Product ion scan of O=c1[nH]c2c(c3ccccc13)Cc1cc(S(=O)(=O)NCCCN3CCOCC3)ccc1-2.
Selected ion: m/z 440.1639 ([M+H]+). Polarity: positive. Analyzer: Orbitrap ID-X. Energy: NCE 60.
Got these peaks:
70.0650 2 C4H8N+
100.0756 26 C5H10NO+
112.0756 2 C6H10NO+
113.1073 2 C6H13N2+
114.0913 2 C6H12NO+
128.1070 7 C7H14NO+
204.0813 3 C15H10N+
232.0764 100 C16H10NO+
248.0714 9
264.0666 3
